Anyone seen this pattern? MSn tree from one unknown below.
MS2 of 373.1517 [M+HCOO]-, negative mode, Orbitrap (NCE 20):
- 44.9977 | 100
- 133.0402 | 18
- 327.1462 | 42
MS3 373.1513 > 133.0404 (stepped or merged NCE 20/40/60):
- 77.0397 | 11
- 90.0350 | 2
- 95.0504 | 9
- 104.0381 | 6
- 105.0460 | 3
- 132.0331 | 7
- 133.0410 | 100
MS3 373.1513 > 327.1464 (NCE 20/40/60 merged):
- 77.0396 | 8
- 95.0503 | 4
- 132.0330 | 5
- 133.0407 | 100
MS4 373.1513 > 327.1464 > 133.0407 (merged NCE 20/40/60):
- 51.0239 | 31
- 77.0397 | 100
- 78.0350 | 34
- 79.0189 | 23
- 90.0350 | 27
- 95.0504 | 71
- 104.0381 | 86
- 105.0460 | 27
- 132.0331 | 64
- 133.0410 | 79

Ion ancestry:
C18H21N4O5- -(C11H16N2O4)-> C7H5N2O-
C18H21N4O5- -(CH2O2)-> C17H19N4O3- -(C10H14N2O2)-> C7H5N2O-
{"formula": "C17H20N4O3", "smiles": "Cc1noc(C)c1CCC(=O)NCCn1cc(-c2ccco2)cn1"}
